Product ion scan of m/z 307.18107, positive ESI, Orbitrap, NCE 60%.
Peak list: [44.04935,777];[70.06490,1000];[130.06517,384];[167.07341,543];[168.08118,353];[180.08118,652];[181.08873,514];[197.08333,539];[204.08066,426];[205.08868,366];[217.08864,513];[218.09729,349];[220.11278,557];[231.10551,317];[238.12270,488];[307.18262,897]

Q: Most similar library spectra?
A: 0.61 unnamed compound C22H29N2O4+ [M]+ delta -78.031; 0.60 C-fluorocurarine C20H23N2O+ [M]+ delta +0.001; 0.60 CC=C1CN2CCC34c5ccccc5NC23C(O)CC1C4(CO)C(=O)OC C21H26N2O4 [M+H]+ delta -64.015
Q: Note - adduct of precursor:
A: [M+H]+
Q: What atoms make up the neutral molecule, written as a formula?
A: C20H22N2O
Q: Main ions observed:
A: 238.12270 C16H16NO+; 220.11278 C16H14N+; 217.08864 C16H11N+; 197.08333 C13H11NO+; 181.08873 C13H11N+; 180.08118 C13H10N+; 167.07341 C12H9N+; 44.04935 C2H6N+
Q: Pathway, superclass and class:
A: Alkaloids > Tryptophan alkaloids
Q: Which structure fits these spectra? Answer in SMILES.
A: C=CC12CN(C)C3CC14C(=Nc1ccccc14)C1CC2C3CO1
Q: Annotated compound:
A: Koumine
Q: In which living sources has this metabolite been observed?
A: Gelsemium elegans
